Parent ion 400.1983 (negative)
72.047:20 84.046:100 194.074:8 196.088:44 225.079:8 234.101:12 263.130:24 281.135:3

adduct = [M+HCOO]-
neutral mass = 355.2008
candidate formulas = C19H25N5O2 (-2.0 ppm), C13H31Cl2N7 (-4.8 ppm), C16H26FN5O3 (-5.3 ppm), C11H26FN7O5 (+6.1 ppm); 32 CHNOPSFCl formulas within 10 ppm
formula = C19H25N5O2
fragments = 263.130 C16H15N4-; 196.088 C12H10N3-; 194.074 C12H8N3-; 84.046 C4H6NO-; 72.047 C3H6NO-
smiles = c1(-c2ccncc2)nc(C)c(C)c(N2CCCC(O)(CC(=O)NC)C2)n1
instrument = Bruker timsTOF Pro 2
collision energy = 60 eV
ccs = 199.8
